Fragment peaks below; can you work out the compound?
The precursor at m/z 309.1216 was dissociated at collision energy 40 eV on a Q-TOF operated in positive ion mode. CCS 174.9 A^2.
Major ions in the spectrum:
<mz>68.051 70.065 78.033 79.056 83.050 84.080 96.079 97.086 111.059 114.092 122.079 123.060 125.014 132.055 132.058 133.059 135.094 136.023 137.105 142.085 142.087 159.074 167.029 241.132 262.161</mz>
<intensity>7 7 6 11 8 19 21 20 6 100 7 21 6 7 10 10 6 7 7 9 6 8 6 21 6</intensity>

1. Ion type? [M+Na]+
2. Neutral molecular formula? C16H18N2O3
3. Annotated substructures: carboxylic acid; tertiary amine; benzene ring; pyrrolidine
4. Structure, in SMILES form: N1(Cc2cc(-c3ccccc3)on2)CCCC1(C)C(=O)O
